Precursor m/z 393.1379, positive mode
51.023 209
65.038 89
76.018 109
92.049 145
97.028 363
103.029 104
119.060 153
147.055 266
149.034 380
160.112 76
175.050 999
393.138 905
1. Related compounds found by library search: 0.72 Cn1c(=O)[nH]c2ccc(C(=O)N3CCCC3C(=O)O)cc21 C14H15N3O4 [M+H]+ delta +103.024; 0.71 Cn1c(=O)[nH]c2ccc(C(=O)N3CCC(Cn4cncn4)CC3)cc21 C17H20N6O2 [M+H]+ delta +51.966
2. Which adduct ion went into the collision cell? [M+H]+
3. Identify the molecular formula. C21H20N4O2S
4. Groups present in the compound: benzene ring
5. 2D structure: CC(C)(C)c1ccc(-c2nnc3sc(-c4ccc5c(c4)OCCO5)nn23)cc1
6. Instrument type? Orbitrap ID-X, MSn scans merged into one pseudo-MS2
7. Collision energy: merged NCE 20/40/45/60
